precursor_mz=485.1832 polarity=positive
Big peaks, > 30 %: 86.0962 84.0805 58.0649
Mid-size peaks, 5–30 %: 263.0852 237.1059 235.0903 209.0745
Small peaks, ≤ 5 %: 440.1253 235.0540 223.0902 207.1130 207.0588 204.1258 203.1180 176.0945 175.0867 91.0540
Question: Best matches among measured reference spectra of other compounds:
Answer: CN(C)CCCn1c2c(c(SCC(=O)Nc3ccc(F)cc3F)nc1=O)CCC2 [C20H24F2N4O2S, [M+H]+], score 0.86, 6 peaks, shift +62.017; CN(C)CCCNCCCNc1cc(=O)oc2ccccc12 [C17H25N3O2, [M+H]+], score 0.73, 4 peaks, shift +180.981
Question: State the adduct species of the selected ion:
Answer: [M+H]+
Question: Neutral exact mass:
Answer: 484.1756
Question: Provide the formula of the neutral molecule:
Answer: C22H27F3N4O3S
Question: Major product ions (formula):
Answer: 237.1059 C12H17N2OS+, 235.0903 C12H15N2OS+, 209.0745 C10H13N2OS+, 86.0962 C5H12N+, 84.0805 C5H10N+, 58.0649 C3H8N+
Question: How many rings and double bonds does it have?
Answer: 10
Question: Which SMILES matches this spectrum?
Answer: CN(C)CCCn1c2c(c(SCC(=O)Nc3ccc(OC(F)(F)F)cc3)nc1=O)CCCC2
Question: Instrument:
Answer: Orbitrap ID-X
Question: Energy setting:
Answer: NCE 60%
